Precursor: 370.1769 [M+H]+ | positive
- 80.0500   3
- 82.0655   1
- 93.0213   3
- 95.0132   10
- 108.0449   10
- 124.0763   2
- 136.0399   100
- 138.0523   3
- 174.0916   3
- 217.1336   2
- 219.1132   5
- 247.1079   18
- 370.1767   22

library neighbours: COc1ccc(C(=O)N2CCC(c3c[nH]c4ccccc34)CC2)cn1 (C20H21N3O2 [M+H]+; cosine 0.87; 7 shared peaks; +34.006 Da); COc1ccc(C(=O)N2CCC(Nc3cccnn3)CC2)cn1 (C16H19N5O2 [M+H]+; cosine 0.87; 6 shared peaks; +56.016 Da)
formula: C20H23N3O4
rdbe: 11
smiles: COc1ccc(C(=O)N2CCC(C(=O)Nc3ccccc3OC)CC2)cn1
instrument: Bruker timsTOF Pro 2
collision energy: 20/40/60 eV combined
ccs: 186.1
